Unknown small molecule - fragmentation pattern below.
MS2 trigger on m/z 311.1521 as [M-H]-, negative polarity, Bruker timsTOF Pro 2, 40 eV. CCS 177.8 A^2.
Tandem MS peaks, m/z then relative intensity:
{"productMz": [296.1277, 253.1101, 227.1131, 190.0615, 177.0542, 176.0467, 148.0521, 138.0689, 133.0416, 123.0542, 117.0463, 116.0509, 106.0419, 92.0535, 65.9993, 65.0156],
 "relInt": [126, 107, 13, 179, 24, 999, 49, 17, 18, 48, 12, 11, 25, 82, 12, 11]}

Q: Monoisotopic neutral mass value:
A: 312.1586
Q: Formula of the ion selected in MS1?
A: C17H19N4O2-
Q: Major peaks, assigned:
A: 296.1277 C16H16N4O2-, 190.0615 C9H8N3O2-, 176.0467 C8H6N3O2-
Q: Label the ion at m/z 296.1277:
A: C16H16N4O2-
Q: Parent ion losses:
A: CH3 (a methyl radical) to 296.1277
Q: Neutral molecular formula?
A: C17H20N4O2
Q: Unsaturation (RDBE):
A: 10
Q: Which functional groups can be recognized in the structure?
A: amide; lactam; benzene ring; pyrazole
Q: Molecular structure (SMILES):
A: c1ccc(N2CCCC(N(C)C(=O)c3cc(C)n[nH]3)C2=O)cc1
